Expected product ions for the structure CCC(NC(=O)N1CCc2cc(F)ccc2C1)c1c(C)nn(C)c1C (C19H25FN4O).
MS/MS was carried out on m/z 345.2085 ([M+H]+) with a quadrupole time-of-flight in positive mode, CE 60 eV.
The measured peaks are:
84.045 [13] (C4H6NO+), 94.065 [18] (C6H8N+), 95.073 [18], 109.076 [26] (C6H9N2+), 111.092 [100] (C6H11N2+), 115.055 [16] (C9H7+), 121.076 [9] (C7H9N2+), 123.092 [47] (C7H11N2+)
133.045 [13] (C9H6F+), 135.061 [21] (C9H8F+), 136.088 [12], 136.100 [14] (C8H12N2+), 140.050 [9] (C10H6N+), 151.124 [75], 160.057 [60] (C10H7FN+), 194.129 [11] (C10H16N3O+)
Collision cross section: 186.9
